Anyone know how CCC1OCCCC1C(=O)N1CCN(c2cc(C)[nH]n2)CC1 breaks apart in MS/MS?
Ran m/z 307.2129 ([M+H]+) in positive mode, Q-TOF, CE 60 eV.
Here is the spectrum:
• (67.0547 3.9%)
• (71.0497 5.6%)
• (81.0453 4.1%)
• (82.0528 3.9%)
• (83.0606 4.5%)
• (95.0609 3.0%)
• (95.0860 6.8%)
• (98.0719 6.8%)
• (107.0606 3.9%)
• (108.0568 10.0%)
• (110.0715 6.7%)
• (120.0560 3.2%)
• (122.0717 7.7%)
• (124.0872 100.0%)
• (136.0871 2.8%)
• (150.1027 2.8%)
• (151.0986 3.1%)
• (165.1138 5.3%)
• (167.1293 11.3%)
Ion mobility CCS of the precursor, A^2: 174.8
